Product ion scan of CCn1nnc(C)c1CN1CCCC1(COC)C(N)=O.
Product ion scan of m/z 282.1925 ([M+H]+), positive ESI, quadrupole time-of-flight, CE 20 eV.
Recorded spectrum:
112.0874 16
114.0920 70
124.0875 20
139.0872 3
171.1133 38
237.1705 2
282.1932 100
